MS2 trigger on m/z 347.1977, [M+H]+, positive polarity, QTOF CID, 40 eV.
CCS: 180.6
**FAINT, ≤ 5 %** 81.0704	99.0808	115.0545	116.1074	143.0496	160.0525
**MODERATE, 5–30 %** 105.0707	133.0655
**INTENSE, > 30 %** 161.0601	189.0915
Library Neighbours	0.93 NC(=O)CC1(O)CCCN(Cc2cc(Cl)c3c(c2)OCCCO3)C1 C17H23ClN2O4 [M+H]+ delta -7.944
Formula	C19H26N2O4
Precursor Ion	C19H27N2O4+
Fragments	189.0915 C12H13O2+, 161.0601 C10H9O2+, 133.0655 C9H9O+, 105.0707 C8H9+
Groups	urea; benzene ring; furan
Smiles	C(C)(NC(=O)NC1CCOC(C)C1)c1cc2cccc(OCC)c2o1
